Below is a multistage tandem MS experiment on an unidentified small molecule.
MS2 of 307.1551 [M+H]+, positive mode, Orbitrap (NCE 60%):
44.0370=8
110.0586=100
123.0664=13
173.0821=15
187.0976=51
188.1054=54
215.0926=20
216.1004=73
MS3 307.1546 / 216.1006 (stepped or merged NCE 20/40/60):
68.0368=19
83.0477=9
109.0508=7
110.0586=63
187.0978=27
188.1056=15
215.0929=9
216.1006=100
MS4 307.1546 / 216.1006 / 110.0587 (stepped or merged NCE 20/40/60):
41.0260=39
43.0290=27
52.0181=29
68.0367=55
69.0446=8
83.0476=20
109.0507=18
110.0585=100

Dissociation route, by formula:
C18H19N4O+, minus C7H7 gives C11H12N4O+, minus C7H6O gives C4H6N4+
- Give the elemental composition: C18H18N4O
- Which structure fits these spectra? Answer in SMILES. Nc1ncc(Cc2ccc(OCc3ccccc3)cc2)c(N)n1
